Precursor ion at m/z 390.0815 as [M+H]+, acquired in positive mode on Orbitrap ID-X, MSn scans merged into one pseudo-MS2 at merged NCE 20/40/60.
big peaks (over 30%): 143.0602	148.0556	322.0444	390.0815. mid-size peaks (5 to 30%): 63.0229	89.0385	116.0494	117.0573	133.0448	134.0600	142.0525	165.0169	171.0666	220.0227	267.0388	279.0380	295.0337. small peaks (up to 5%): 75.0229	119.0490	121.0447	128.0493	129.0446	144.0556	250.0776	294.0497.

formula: C20H12FN5OS
groups: benzene ring, pyridine, thiophene, pyrazole, pyrimidine, aryl fluoride
smiles: O=c1[nH]c(-c2ccnc(-n3cccn3)c2)nc2cc(-c3ccc(F)cc3)sc12
